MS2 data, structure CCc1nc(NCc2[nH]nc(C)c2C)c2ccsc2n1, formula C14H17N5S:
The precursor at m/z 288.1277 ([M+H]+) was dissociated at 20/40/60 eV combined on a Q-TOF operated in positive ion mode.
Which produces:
Mass	Relative intensity [%]
109.0765	70
125.0172	6
135.0016	8
163.0328	18
165.0362	4
180.0593	81
288.1283	100
